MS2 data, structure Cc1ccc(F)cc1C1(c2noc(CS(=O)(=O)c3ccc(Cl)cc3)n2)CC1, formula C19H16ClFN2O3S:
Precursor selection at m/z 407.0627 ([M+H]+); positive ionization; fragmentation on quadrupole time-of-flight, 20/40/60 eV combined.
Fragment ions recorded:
191.098 100 C11H12FN2+
149.074 56
109.045 46 C7H6F+
217.078 31
190.090 26
189.082 25 C11H10FN2+
111.000 22 C6H4Cl+
407.063 19 C19H17ClFN2O3S+
164.087 17
176.075 15
162.072 15
147.061 13 C10H8F+
175.071 11
232.101 11
174.072 11
174.962 10 C6H4ClO2S+
